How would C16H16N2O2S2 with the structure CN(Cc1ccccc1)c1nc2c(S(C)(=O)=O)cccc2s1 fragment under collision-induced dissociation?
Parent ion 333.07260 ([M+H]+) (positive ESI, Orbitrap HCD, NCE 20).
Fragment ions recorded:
STRONG, > 30 %: [333.07227 [C16H17N2O2S2+]]
MEDIUM, 5–30 %: [91.05372 [C7H7+]]
